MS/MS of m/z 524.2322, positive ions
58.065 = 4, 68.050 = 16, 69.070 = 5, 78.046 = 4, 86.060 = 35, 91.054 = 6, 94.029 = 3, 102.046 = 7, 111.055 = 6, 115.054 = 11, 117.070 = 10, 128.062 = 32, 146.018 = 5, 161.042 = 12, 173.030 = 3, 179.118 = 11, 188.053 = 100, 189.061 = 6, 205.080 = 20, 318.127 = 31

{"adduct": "[M+H]+", "formula": "C27H33N5O4S", "class": "Carboxylic acids and derivatives / Amino acids, peptides, and analogues", "groups": "amide; alcohol; nitrile; benzene ring; pyrrolidine; thiazole", "smiles": "Cc1ncsc1-c1ccc(CNC(=O)C2CC(O)CN2C(=O)C(NC(=O)C2(C#N)CC2)C(C)(C)C)cc1", "instrument": "Orbitrap ID-X, MSn scans merged into one pseudo-MS2", "collision_energy": "stepped or merged NCE 20/30/40/60"}
